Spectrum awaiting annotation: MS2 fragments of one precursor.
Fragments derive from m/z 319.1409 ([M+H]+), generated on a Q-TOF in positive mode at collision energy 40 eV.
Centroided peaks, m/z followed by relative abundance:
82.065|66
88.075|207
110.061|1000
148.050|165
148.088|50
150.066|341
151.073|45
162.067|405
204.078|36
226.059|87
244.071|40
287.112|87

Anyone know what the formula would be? C15H18N4O4. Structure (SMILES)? c1cc2[nH]c(=O)[nH]c2cc1NC(=O)C1CC(=O)N(CCOC)C1. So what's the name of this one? 1-(2-methoxyethyl)-5-oxo-N-(2-oxo-2,3-dihydro-1H-1,3-benzodiazol-5-yl)pyrrolidine-3-carboxamide.
